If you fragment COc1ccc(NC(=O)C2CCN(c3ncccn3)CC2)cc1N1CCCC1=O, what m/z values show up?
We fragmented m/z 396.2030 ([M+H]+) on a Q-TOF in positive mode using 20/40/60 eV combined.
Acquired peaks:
strong (>30%): 108.0562 134.0716 162.1030 190.0980 396.2040
medium (5-30%): 172.0875 192.0903 207.1132
weak (<5%): 79.0298
